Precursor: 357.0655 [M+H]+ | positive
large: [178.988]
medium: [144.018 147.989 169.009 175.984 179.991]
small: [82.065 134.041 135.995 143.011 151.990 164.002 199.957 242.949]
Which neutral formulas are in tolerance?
C21H12ClF3 (+0.7 ppm), C19H9ClN6 (+1.4 ppm), C9H18F2O10S (-1.8 ppm), C13H16ClF3N2O2S (+2.6 ppm); 142 CHNOPSFCl formulas within 10 ppm
MolecularFormula:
C13H16ClF3N2O2S
Identify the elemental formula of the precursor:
C13H17ClF3N2O2S+
Annotated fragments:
178.988 C7H3ClF3+; 144.018 C7H3F3+
Structure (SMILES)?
CNC1CCN(S(=O)(=O)c2ccc(Cl)cc2C(F)(F)F)CC1
Which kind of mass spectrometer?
Bruker timsTOF Pro 2
Which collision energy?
60 eV
